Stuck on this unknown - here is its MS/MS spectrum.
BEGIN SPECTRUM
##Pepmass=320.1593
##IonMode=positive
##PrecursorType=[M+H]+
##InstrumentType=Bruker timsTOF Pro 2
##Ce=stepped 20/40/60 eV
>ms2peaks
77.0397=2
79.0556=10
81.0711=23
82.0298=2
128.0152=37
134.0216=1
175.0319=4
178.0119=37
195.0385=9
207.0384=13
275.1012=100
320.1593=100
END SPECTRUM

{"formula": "C14H20F3N3O2", "smiles": "Cc1noc(C(F)(F)F)c1C(=O)NCC1(N(C)C)CCCC1"}
